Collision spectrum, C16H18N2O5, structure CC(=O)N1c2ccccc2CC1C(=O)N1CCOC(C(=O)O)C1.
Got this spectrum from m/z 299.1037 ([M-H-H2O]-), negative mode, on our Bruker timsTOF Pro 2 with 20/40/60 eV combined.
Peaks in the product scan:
short (≤ 5 %): 170.0611 [C11H8NO-]
medium (5–30 %): 128.0505 [C9H6N-],197.0724 [C12H9N2O-]
tall (> 30 %): 255.1142 [C15H15N2O2-],299.1047 [C16H15N2O4-]
Ion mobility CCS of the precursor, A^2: 170.3
